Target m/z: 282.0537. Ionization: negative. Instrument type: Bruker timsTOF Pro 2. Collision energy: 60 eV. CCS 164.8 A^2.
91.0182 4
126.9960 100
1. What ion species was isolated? [M-H]-
2. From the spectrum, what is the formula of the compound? C13H14ClNO4
3. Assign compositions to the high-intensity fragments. 126.9960 C6H4ClO-, 91.0182 C6H3O-
4. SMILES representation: O=C(O)CN(C(=O)COc1ccccc1Cl)C1CC1
